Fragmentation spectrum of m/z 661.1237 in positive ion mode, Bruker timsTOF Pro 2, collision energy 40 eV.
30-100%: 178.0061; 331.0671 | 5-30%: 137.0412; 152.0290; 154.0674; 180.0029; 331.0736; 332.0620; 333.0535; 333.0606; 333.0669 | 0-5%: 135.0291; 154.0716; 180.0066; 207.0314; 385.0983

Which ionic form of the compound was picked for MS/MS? [2M+H]+
Provide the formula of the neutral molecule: C17H15ClN2OS
Label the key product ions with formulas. 331.0671 C17H16ClN2OS+; 207.0314 C10H8ClN2O+; 178.0061 C9H5ClNO+; 154.0674 C8H12NS+; 137.0412 C8H9S+
Which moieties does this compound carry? amide; benzene ring; indole; thiophene; aryl chloride
Q: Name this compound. 3-chloro-2-{3-[(thiophen-3-yl)methyl]azetidine-1-carbonyl}-1H-indole
Give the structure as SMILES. O=C(c1[nH]c2ccccc2c1Cl)N1CC(Cc2ccsc2)C1
